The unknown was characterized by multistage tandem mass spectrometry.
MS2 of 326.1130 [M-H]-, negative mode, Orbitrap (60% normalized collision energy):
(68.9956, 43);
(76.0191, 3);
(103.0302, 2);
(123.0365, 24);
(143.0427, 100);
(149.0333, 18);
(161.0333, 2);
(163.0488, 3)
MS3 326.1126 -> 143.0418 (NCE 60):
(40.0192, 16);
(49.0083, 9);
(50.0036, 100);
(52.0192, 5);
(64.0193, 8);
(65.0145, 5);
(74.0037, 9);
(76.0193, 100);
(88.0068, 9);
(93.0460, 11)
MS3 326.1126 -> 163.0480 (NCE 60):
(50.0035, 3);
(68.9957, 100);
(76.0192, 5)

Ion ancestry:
C15H15F3N3O2- -(C9H10FNO2)-> C6H5F2N2-
C15H15F3N3O2- -(C9H9NO2)-> C6H6F3N2-
FORMULA: C15H16F3N3O2
SMILES: COc1ccc(CNC(=O)Cn2nc(C(F)(F)F)cc2C)cc1
NAME: N-(4-methoxybenzyl)-2-[5-methyl-3-(trifluoromethyl)-1H-pyrazol-1-yl]acetamide
